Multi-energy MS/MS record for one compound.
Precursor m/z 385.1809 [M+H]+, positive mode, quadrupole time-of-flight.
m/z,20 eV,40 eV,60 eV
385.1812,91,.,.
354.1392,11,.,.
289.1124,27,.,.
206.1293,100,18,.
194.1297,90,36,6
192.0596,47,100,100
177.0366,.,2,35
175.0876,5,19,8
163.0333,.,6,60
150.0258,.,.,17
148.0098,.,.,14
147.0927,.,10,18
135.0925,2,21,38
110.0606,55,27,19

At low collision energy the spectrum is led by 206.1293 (C11H16N3O+); at high energy, 192.0596 (C9H10N3S+) takes over.
fragments	354.1392 C18H20N5OS+, 289.1124 C14H17N4OS+, 206.1293 C11H16N3O+, 194.1297 C10H16N3O+, 192.0596 C9H10N3S+, 175.0876 C10H11N2O+, 163.0333 C8H7N2S+, 150.0258 C7H6N2S+
formula	C19H24N6OS
smiles	CCc1cc2c(NCC3CC(=O)N(C)C3c3cnn(C)c3C)ncnc2s1
